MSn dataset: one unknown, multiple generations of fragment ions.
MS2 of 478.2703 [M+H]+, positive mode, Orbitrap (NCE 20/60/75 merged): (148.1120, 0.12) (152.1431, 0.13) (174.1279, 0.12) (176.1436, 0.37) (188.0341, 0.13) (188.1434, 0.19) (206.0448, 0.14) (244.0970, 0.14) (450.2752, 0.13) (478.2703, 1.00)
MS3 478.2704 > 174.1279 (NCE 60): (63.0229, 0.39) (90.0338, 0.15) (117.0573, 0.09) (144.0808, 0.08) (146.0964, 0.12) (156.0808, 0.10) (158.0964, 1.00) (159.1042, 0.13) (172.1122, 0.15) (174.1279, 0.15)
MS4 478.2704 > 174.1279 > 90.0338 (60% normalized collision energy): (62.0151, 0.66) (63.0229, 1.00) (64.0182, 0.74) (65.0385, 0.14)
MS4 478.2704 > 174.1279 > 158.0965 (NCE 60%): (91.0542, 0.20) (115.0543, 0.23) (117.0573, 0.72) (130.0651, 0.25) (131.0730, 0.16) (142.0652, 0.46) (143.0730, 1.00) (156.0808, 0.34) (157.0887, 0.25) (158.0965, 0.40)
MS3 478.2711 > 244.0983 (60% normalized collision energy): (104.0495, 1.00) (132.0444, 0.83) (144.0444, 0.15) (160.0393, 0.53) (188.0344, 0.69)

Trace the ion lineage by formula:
C28H36N3O4+ -(C16H20N2O4)-> C12H16N+ -(C6H12)-> C6H4N+
C28H36N3O4+ -(C16H20N2O4)-> C12H16N+ -(CH4)-> C11H12N+
C28H36N3O4+ -(C14H22N2O)-> C14H14NO3+
Formula	C28H35N3O4
Smiles	CC1CCN2CC34CC5(C(=O)Nc6c5ccc5c6C(=O)CC(C)(C)O5)C(C)(C)C3CC12C(=O)N4C
